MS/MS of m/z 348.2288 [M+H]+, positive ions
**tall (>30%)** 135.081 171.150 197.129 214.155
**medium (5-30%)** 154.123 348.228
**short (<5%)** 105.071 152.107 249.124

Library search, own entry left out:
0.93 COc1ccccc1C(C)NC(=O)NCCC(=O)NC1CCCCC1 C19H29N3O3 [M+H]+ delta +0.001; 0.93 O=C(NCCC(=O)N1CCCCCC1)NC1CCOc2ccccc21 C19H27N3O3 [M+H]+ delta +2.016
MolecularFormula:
C19H29N3O3
Proposed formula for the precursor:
C19H30N3O3+
Q: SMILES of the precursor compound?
COc1ccccc1C(C)NC(=O)NCCC(=O)N1CCCCCC1
Instrument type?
Bruker timsTOF Pro 2
Collision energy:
20 eV
Collision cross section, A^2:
187.8
